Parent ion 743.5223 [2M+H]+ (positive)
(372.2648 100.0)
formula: C22H33N3O2
precursor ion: C44H67N6O4+
fragments: 372.2648 C22H34N3O2+
instrument: Bruker timsTOF Pro 2
collision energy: 20 eV
ccs: 275.0
